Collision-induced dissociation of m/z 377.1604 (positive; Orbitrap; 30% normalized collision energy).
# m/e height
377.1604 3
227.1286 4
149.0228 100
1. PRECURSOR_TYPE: [M+H]+
2. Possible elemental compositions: C18H24ClF3N2O (+0.5 ppm), C21H20N4O3 (-1.1 ppm), C16H29ClN4S2 (+2.4 ppm), C14H25FN6OS2 (+4.2 ppm), C17H29Cl2F3O (-4.3 ppm); 52 CHNOPSFCl formulas within 5 ppm
3. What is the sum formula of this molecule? C21H20N4O3
4. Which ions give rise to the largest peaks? 227.1286 C13H15N4+; 149.0228 C8H5O3+
5. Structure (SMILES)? [nH]1nc(N2CCN(C(=O)c3ccc4c(c3)OCO4)CC2)cc1-c1ccccc1
